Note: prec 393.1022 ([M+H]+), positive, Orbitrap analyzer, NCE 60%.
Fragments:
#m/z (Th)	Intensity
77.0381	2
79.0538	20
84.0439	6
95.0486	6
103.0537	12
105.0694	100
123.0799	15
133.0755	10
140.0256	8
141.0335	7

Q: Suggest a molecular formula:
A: C19H21ClN2O3S
Q: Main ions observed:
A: 141.0335 C10H5O+; 140.0256 C7H7ClN+; 105.0694 C8H9+; 103.0537 C8H7+; 79.0538 C6H7+
Q: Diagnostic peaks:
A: 77.0381 = phenyl
Q: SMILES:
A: Cc1ccc(S(=O)(=O)NCC2CC(=O)N(c3ccc(Cl)cc3)C2)c(C)c1
